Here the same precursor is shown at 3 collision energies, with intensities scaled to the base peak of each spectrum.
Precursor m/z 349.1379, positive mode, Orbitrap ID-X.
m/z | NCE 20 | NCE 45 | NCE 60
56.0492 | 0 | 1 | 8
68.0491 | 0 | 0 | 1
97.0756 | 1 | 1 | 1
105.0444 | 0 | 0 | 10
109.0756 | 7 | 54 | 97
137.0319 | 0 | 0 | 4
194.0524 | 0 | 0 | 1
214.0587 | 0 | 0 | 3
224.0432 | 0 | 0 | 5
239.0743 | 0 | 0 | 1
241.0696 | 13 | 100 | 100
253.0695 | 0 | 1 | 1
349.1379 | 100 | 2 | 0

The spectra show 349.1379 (C16H16F3N6+) as the strongest signal at low energy, with 241.0696 (C10H8F3N4+) taking its place at high energy.
Which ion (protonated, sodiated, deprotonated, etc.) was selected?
[M+H]+
Note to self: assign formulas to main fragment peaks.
241.0696 C10H8F3N4+; 109.0756 C6H9N2+; 105.0444 C6H5N2+
Which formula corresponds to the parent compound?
C16H15F3N6
Give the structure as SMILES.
Cc1c(CNc2cc(C(F)(F)F)nc(-c3cccnc3)n2)cnn1C
